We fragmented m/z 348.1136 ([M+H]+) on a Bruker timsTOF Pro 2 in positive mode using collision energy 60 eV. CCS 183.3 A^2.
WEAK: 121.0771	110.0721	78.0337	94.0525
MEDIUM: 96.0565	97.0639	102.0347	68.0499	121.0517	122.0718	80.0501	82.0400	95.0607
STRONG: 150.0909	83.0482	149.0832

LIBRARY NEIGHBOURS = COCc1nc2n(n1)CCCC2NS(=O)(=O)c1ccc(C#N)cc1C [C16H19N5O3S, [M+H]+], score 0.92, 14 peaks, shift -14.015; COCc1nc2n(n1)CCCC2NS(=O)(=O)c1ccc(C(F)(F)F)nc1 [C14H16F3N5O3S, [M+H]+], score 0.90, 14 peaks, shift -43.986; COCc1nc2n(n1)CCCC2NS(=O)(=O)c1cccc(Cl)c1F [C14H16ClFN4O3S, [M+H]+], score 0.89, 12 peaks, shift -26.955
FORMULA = C15H17N5O3S
FRAGMENTS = 149.0832 C7H9N4+, 121.0517 C5H5N4+, 102.0347 C7H4N+, 96.0565 C4H6N3+, 68.0499 C4H6N+
SMILES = COCc1nc2n(n1)CCCC2NS(=O)(=O)c1ccc(C#N)cc1
NAME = 4-cyano-N-[2-(methoxymethyl)-5H,6H,7H,8H-[1,2,4]triazolo[1,5-a]pyridin-8-yl]benzene-1-sulfonamide
